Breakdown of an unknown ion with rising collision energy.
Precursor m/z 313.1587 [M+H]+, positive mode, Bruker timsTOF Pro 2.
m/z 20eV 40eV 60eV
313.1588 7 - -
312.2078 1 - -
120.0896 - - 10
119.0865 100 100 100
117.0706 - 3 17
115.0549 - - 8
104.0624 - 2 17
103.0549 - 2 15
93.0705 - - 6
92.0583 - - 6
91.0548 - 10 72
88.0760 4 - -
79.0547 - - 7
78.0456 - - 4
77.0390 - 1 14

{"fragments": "119.0865 C9H11+; 117.0706 C9H9+; 104.0624 C8H8+; 103.0549 C8H7+; 91.0548 C7H7+; 77.0390 C6H5+", "formula": "C15H24N2O3S", "name": "[(3,4-dimethylphenyl)methyl][2-(morpholine-4-sulfonyl)ethyl]amine", "smiles": "Cc1ccc(CNCCS(=O)(=O)N2CCOCC2)cc1C"}
